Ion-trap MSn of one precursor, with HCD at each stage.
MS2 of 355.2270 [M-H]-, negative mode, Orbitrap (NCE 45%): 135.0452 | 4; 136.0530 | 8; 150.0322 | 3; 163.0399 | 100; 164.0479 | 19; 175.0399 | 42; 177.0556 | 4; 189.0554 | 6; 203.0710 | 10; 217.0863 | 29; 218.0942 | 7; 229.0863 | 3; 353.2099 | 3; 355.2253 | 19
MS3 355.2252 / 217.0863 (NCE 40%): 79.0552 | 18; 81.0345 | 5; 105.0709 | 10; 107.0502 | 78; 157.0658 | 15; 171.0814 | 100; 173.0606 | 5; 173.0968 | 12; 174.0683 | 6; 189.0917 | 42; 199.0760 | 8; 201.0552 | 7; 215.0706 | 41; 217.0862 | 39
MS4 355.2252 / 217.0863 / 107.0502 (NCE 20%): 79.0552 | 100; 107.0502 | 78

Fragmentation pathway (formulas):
C23H31O3-, minus C10H18 gives C13H13O3-, minus C6H6O2 gives C7H7O-
Q: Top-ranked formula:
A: C23H32O3
Q: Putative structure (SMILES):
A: c1(CC=C(C)CCC=C(C)CCC=C(C)C)c(O)cc(C)c(C=O)c1O
Q: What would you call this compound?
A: Ilicicolin B
